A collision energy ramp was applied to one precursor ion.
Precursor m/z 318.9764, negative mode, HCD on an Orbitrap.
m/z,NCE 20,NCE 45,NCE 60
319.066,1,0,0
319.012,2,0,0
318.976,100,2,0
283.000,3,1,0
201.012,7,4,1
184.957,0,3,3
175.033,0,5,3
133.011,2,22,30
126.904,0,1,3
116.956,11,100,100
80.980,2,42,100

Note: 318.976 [C14H8ClN2OS2-] is the top peak at low CE, replaced by 80.980 [C4HS-] once the energy is high.
Question: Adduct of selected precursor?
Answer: [M-H]-
Question: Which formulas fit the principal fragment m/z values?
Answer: 116.956 C4H2ClS-, 80.980 C4HS-
Question: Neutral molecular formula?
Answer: C14H9ClN2OS2
Question: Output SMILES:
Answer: O=C(Nc1nc(-c2ccccc2)cs1)c1ccc(Cl)s1
Question: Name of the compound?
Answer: 5-chloro-N-(4-phenyl-1,3-thiazol-2-yl)thiophene-2-carboxamide
